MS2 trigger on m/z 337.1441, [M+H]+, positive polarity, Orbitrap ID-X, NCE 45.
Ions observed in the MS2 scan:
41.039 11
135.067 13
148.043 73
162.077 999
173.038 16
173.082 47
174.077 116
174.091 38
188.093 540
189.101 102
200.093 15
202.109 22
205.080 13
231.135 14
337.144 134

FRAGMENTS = 189.101 C9H11N5+, 188.093 C9H10N5+, 174.077 C8H8N5+, 173.082 C9H9N4+, 162.077 C7H8N5+, 148.043 C5H10NO2S+
FORMULA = C14H20N6O2S
RDBE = 8
GROUPS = sulfonamide, imidazole, pyrimidine
SMILES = CN(CC1CN(c2ncnc3ncn(C)c23)C1)S(=O)(=O)C1CC1
